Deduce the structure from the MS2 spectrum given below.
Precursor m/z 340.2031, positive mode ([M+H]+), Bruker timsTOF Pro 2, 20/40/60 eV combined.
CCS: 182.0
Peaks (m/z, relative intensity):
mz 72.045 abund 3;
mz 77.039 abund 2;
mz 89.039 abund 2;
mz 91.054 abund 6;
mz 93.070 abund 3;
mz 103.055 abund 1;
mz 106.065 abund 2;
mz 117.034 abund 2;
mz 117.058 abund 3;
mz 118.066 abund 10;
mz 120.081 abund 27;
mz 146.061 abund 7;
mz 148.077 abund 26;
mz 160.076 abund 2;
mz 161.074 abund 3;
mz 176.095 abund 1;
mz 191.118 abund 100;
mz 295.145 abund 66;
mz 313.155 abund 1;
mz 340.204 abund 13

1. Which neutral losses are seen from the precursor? C2H7N (dimethylamine or ethylamine) to 295.145
2. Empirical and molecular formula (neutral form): C20H25N3O2
3. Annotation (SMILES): CCc1ccccc1NC(=O)CNc1cc(C(=O)N(C)C)ccc1C
